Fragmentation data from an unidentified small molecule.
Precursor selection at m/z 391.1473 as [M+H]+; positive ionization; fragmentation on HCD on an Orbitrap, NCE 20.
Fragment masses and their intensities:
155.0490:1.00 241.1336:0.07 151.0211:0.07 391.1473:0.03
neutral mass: 390.1402
formula: C23H22N2O2S
groups: amide; benzene ring; piperazine; thiophene
smiles: O=C(c1cccc2ccccc12)N1CCN(C(=O)C2CC2c2cccs2)CC1
